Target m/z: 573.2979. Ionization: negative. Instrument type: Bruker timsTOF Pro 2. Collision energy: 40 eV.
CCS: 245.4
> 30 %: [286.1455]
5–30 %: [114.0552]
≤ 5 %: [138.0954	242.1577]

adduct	[2M-H]-
formula	C17H21NO3
fragments	286.1455 C17H20NO3-, 114.0552 C5H8NO2-
smiles	O=C(CC1CC(c2ccccc2)C1)NC1CC(C(=O)O)C1
